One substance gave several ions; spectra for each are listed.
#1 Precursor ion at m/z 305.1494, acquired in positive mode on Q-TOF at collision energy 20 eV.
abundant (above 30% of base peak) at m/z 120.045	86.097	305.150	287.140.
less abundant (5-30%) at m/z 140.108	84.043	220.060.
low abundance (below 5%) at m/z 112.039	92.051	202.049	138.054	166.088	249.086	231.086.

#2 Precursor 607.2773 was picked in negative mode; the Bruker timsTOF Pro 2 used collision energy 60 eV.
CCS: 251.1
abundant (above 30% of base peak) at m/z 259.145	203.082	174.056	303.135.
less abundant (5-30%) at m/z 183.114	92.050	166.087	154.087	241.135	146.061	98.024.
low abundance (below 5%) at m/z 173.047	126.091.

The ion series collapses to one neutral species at 304.1421 from 305.1494 as [M+H]+; 304.1423 from 607.2773 as [2M-H]-.
1. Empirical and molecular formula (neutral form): C16H20N2O4
2. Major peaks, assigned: from the [M+H]+ precursor, 287.140 C16H19N2O3+, 140.108 C8H14NO+, 120.045 C7H6NO+, 86.097 C5H12N+, 84.043 C4H6NO+
3. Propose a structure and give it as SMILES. CC(C)CN1CC(C(=O)Nc2cccc(C(=O)O)c2)CC1=O
